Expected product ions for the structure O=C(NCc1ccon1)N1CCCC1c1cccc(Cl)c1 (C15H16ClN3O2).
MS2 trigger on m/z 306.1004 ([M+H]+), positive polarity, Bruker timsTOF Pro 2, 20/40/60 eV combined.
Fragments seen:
abundant (30-100%): 208.0529 [C11H11ClNO+]	165.0470 [C10H10Cl+]	130.0780 [C10H10+]	129.0702 [C10H9+]	125.0157 [C7H6Cl+]	99.0557 [C4H7N2O+]. less abundant (5-30%): 306.1012 [C15H17ClN3O2+]	180.0582 [C10H11ClN+]	138.9949	128.0624 [C10H8+]	127.0547 [C10H7+]	115.0547 [C9H7+]. low abundance (0-5%): 182.0736 [C10H13ClN+]	150.0238 [C9H7Cl+]	137.0157 [C8H6Cl+]	82.0295 [C4H4NO+].
CCS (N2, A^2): 167.5
